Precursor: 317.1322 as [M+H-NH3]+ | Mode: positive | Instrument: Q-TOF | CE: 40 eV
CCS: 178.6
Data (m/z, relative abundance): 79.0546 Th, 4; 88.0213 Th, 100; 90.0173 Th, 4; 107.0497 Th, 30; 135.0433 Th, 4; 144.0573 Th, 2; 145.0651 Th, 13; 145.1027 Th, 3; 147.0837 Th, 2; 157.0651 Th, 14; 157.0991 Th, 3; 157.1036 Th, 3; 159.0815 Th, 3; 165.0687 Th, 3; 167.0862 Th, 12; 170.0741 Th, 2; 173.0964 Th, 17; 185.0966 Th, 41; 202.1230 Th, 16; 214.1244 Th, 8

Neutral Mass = 333.1511
Precursor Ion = C17H21N2O2S+
Fragments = 185.0966 C13H13O+, 107.0497 C7H7O+, 88.0213 C3H6NS+
Formula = C17H23N3O2S
Rdbe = 8
Groups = amide, primary amine, secondary amine, thioether, benzene ring, piperidine
Smiles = NC1CC2(CCN(C(=O)C3CSCN3)CC2)Oc2ccccc21
